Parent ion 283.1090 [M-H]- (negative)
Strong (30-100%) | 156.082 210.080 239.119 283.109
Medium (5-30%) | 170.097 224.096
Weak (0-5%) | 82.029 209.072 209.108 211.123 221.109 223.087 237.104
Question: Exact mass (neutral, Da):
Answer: 284.1161
Question: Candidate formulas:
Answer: C16H16N2O3 (+0.6 ppm), C13H20ClF3O (+2.8 ppm), C11H17ClN6O (+3.7 ppm); 32 CHNOPSFCl formulas within 10 ppm
Question: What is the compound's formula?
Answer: C16H16N2O3
Question: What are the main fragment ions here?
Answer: 239.119 C15H15N2O-; 224.096 C14H12N2O-; 211.123 C14H15N2-; 210.080 C13H10N2O-; 156.082 C11H10N-
Question: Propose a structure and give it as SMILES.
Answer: Cc1ccc2nc(C)c(C(=O)NC3(C(=O)O)CC3)cc2c1
Question: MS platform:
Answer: Bruker timsTOF Pro 2
Question: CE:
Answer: 20/40/60 eV combined
Question: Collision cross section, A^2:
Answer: 176.2
